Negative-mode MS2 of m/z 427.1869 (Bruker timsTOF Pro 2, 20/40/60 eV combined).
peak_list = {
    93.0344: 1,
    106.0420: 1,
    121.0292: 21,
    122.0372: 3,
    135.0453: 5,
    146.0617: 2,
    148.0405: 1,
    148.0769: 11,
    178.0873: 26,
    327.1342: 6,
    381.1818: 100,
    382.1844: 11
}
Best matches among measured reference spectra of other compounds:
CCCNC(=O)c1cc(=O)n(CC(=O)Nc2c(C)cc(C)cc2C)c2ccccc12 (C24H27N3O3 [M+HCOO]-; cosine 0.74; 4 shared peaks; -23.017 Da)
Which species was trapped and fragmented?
[M+HCOO]-
Enter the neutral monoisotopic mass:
382.1893
What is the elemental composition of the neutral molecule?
C22H26N2O4
Deduce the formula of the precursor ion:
C23H27N2O6-
Top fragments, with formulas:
381.1818 C22H25N2O4-; 178.0873 C10H12NO2-; 121.0292 C7H5O2-
Suggested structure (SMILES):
O=C(NCc1ccccc1OC1CCC1)N1CCOC(c2cccc(O)c2)C1
